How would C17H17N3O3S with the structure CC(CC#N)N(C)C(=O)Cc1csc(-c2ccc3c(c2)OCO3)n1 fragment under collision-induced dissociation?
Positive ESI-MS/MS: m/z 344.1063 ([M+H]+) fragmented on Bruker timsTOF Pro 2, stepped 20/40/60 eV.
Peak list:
344.1071=67
246.0230=9
218.0278=100
188.0174=3
148.0402=21
70.9967=3
